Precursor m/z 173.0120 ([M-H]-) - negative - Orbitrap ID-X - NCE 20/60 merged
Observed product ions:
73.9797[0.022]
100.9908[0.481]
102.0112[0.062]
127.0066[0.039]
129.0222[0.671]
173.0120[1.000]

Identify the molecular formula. C6H7ClN2O2. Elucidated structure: CC(C(=O)O)n1cc(Cl)cn1.
